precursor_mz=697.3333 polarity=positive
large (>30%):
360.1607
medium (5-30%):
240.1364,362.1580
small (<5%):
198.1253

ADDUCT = [2M+Na]+
FORMULA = C18H27NO3S
FRAGMENTS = 360.1607 C18H27NNaO3S+, 240.1364 C14H19NNaO+
SMILES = CC1(CNC(=O)CS(=O)(=O)C(C)(C)C)CCCc2ccccc21
NAME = N-[(1-methyl-1,2,3,4-tetrahydronaphthalen-1-yl)methyl]-2-(2-methylpropane-2-sulfonyl)acetamide
INSTRUMENT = Bruker timsTOF Pro 2
COLLISION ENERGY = 40 eV
CCS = 264.6
